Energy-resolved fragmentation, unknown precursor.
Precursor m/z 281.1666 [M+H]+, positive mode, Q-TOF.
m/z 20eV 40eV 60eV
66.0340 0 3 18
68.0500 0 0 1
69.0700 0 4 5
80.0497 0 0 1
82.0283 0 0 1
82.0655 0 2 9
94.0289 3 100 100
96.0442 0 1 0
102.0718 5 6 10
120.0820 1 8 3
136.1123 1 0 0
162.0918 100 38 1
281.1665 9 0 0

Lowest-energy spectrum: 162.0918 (C10H12NO+) on top. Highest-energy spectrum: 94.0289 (C5H4NO+) on top.
Question: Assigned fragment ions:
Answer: 162.0918 C10H12NO+, 94.0289 C5H4NO+, 66.0340 C4H4N+
Question: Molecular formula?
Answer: C15H21FN2O2
Question: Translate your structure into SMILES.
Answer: O=C(c1cccn1C1CCCC1)N1CC(F)CC1CO
Question: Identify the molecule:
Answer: [(2S,4S)-1-(1-cyclopentyl-1H-pyrrole-2-carbonyl)-4-fluoropyrrolidin-2-yl]methanol
